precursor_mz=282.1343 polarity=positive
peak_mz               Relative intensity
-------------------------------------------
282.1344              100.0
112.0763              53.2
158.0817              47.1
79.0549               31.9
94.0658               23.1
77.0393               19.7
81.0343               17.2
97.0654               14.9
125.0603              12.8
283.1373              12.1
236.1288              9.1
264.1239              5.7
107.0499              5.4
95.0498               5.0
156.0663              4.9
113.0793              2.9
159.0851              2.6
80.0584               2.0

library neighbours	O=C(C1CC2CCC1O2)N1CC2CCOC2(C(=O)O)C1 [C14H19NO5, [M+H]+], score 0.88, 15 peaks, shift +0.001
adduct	[M+H]+
formula	C14H19NO5
fragments	158.0817 C7H12NO3+, 112.0763 C6H10NO+, 94.0658 C6H8N+, 79.0549 C6H7+, 77.0393 C6H5+
rdbe	6
smiles	O=C(O)C1CC2OCCC2N1C(=O)C1CC2CCC1O2
instrument	Bruker timsTOF Pro 2
collision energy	stepped 20/40/60 eV
ccs	159.3
